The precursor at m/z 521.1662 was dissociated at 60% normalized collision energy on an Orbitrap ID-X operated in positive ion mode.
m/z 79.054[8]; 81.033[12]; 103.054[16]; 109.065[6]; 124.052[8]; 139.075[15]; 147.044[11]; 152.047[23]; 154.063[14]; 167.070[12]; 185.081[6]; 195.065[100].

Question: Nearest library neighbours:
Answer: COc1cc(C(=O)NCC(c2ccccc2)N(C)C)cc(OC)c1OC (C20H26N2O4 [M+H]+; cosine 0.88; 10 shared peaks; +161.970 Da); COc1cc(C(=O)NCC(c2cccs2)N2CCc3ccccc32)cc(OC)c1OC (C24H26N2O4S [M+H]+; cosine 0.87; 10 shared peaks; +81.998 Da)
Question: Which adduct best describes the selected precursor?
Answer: [M+H]+
Question: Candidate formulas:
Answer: C28H29N2O4PS (+0.7 ppm), C27H31ClF2N2S2 (+0.8 ppm), C25H28O12 (+1.6 ppm), C13H28F4N6O9S (+2.8 ppm), C23H37Cl2F3OS2 (-4.9 ppm); 257 CHNOPSFCl formulas within 5 ppm
Question: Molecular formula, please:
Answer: C25H28O12
Question: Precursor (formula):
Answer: C25H29O12+
Question: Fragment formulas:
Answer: 195.065 C10H11O4+; 152.047 C8H8O3+; 103.054 C8H7+
Question: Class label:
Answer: Tannins / Hydrolyzable tannins
Question: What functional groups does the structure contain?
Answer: carboxylic acid, ester, alcohol, methoxy, glycoside, benzene ring
Question: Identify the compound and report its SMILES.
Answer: COc1cc(C(=O)OCC2OC(Oc3ccccc3C=CC(=O)O)C(O)C(O)C2O)cc(OC)c1OC
